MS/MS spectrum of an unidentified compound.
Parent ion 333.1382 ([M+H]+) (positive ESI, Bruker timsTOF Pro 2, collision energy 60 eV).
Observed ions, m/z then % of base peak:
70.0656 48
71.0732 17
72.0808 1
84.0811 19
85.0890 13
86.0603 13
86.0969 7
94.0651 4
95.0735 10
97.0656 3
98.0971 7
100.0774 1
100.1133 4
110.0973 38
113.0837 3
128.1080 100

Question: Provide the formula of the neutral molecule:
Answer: C16H20N4O2S
Question: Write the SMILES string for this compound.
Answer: CC1CN(Cc2nnc(C(=O)Nc3ccccc3)s2)CC(C)O1
Question: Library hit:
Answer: 5-{[(2R,6S)-2,6-dimethylmorpholin-4-yl]methyl}-N-phenyl-1,3,4-thiadiazole-2-carboxamide
